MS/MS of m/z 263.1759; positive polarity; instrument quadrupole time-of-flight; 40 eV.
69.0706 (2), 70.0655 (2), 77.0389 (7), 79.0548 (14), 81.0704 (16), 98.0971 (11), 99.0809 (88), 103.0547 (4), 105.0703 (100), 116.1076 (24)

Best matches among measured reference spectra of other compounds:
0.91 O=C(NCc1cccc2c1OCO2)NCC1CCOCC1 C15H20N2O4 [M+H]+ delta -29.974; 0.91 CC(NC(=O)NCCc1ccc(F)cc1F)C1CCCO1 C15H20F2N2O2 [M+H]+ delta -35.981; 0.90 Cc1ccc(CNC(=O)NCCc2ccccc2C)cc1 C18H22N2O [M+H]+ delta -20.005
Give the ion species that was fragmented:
[M+H]+
Monoisotopic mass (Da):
262.1681
Which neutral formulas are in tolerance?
C8H22N8S (-0.7 ppm), C15H22N2O2 (+1.9 ppm), C12H23FN2O3 (-2.5 ppm), C14H27ClO2 (-5.1 ppm), C8H19FN8O (+7.8 ppm); 7 CHNOPSFCl formulas within 10 ppm
What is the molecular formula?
C15H22N2O2
Diagnostic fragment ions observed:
77.0389 = phenyl
Deduced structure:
Cc1ccc(CNC(=O)NC(C)C2CCCO2)cc1
